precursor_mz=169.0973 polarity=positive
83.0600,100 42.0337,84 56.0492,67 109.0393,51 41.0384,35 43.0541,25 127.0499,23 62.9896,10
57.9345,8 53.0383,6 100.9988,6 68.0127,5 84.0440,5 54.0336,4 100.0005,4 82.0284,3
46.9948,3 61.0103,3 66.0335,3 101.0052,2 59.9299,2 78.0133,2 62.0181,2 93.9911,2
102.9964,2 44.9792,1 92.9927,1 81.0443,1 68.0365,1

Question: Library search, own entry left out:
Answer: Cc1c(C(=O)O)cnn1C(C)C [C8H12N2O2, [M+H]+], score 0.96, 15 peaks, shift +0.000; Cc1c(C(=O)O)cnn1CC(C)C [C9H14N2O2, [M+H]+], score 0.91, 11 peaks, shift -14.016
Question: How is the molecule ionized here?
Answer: [M+H]+
Question: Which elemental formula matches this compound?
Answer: C8H12N2O2
Question: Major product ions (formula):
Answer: 127.0499 C5H7N2O2+, 109.0393 C5H5N2O+, 83.0600 C4H7N2+, 43.0541 C3H7+, 41.0384 C3H5+
Question: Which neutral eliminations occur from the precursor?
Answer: C3H6 (propene) to 127.0499
Question: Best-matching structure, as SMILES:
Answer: Cc1nn(C(C)C)cc1C(=O)O
Question: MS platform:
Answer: Orbitrap ID-X
Question: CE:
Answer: 60% (normalized)
